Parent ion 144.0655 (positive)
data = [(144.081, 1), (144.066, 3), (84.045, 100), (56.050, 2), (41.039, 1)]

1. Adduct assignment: [M+H]+
2. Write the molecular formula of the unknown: C6H9NO3
3. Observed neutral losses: C2H4O2 (acetic acid) to 84.045
4. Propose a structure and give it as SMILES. O=C(O)CC1CCC(=O)N1
5. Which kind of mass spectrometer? Orbitrap ID-X
6. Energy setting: 30% (normalized)
